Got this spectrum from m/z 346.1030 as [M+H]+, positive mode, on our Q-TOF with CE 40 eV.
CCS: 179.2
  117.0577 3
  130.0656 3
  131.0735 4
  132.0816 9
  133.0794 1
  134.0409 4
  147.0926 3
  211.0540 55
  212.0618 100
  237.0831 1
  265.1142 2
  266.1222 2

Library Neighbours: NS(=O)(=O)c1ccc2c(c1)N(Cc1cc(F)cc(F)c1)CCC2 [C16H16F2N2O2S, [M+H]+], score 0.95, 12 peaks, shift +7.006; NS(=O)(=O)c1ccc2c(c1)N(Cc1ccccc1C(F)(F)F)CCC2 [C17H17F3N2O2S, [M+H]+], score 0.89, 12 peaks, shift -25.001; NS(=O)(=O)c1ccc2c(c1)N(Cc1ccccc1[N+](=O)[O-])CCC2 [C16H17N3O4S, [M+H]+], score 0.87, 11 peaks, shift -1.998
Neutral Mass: 345.0947
Formula: C17H16FN3O2S
Smiles: N#Cc1ccc(CN2CCCc3ccc(S(N)(=O)=O)cc32)c(F)c1
